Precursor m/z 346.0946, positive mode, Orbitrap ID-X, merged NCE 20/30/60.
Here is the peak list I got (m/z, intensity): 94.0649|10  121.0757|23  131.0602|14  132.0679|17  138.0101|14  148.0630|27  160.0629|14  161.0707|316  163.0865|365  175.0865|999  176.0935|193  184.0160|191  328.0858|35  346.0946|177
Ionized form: [M+H]+. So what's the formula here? C17H16ClN3O3. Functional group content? carboxylic acid, aniline nitrogen, benzene ring, imidazole, aryl chloride. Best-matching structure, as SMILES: Cn1c(=O)n(C)c2cc(CNc3ccc(Cl)c(C(=O)O)c3)ccc21.
